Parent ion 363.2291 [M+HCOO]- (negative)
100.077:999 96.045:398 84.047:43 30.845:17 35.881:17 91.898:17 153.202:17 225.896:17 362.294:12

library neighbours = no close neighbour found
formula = C19H30N2O2
smiles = CC(NC(=O)CCNC(=O)C(C)(C)C)C(C)(C)c1ccccc1
name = 2,2-dimethyl-N-{2-[(3-methyl-3-phenylbutan-2-yl)carbamoyl]ethyl}propanamide
instrument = Bruker timsTOF Pro 2
collision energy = 60 eV
ccs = 193.3
